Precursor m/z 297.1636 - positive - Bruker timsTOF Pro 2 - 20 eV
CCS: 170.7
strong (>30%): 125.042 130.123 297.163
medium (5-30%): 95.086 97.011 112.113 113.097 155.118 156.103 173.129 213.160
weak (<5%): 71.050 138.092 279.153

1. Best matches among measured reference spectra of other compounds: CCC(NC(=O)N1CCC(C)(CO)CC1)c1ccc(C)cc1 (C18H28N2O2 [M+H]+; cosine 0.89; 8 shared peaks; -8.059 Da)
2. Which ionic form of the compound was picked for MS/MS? [M+H]+
3. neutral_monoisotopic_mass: 296.1558
4. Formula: C15H24N2O2S
5. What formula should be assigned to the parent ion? C15H25N2O2S+
6. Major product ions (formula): 173.129 C8H17N2O2+, 156.103 C8H14NO2+, 130.123 C7H16NO+, 125.042 C7H9S+, 112.113 C7H14N+
7. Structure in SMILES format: C(O)C1(CC)CCCN1C(=O)NC(CC)c1cccs1
8. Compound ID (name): 2-ethyl-2-(hydroxymethyl)-N-[1-(thiophen-2-yl)propyl]pyrrolidine-1-carboxamide
